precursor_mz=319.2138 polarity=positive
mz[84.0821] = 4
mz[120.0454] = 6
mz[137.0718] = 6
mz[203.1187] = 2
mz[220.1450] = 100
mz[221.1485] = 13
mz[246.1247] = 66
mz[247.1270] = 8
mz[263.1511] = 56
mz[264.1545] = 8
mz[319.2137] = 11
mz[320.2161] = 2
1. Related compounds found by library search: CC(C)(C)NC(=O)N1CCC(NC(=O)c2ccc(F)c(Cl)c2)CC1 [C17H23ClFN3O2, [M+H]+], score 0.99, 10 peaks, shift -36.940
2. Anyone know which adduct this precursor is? [M+H]+
3. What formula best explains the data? C17H26N4O2
4. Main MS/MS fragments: 263.1511 C13H19N4O2+, 246.1247 C13H16N3O2+, 220.1450 C12H18N3O+, 137.0718 C7H9N2O+, 120.0454 C7H6NO+, 84.0821 C5H10N+
5. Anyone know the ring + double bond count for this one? 7
6. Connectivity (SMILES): Cc1cncc(C(=O)NC2CCN(C(=O)NC(C)(C)C)CC2)c1
7. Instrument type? Bruker timsTOF Pro 2
8. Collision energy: 20 eV
9. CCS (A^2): 181.4
